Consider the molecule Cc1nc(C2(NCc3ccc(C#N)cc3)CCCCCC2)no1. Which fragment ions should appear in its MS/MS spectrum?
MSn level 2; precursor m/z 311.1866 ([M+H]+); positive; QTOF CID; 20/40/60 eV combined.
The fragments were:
+++ [over 30%]: 227.1552 [C15H19N2+]; 137.1081 [C8H13N2+]; 116.0505 [C8H6N+]; 179.1186 [C10H15N2O+] | ++ [5 to 30%]: 95.0866 [C7H11+]; 89.0396 [C7H5+]; 133.0769 [C8H9N2+]; 120.0819; 93.0711 [C7H9+] | + [up to 5%]: 109.0773 [C6H9N2+]; 91.0550 [C7H7+]; 311.1868 [C18H23N4O+]
